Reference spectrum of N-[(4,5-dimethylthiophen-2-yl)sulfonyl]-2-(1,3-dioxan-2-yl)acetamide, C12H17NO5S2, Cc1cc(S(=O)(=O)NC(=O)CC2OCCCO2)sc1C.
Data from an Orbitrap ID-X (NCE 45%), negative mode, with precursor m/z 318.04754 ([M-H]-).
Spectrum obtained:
{189.99947 = 100, 318.04694 = 55, 41.99806 = 50, 77.96500 = 14, 127.02173 = 12, 111.02694 = 11, 174.98863 = 9, 241.99446 = 8, 151.02164 = 7, 43.01846 = 7, 260.00510 = 5, 178.03253 = 5}
